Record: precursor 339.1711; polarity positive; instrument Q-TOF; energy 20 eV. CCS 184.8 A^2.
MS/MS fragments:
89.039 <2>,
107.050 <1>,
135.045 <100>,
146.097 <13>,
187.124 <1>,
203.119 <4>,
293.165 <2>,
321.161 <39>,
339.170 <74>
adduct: [M+H]+
precursor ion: C20H23N2O3+
neutral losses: H2O (water) to 321.161
formula: C20H22N2O3
rdbe: 11
groups: amide, lactam, alcohol, benzene ring
smiles: CN(C(=O)c1cccc(CO)c1)C1CCCN(c2ccccc2)C1=O
